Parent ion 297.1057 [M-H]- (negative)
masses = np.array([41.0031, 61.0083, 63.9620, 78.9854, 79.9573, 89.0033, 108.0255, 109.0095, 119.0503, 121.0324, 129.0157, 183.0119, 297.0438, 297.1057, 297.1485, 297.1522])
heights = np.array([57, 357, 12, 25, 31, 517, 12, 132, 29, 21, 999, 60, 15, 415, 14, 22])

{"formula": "C14H16F2N2O3", "fragments": "129.0157 C6H3F2O-; 109.0095 C6H2FO-; 89.0033 C6HO-", "smiles": "CC(CN1CCCC1=O)NC(=O)c1c(F)ccc(O)c1F", "name": "2,6-difluoro-3-hydroxy-N-[1-(2-oxopyrrolidin-1-yl)propan-2-yl]benzamide", "instrument": "Orbitrap ID-X, MSn scans merged into one pseudo-MS2", "collision_energy": "NCE 20/40/45/60 merged"}
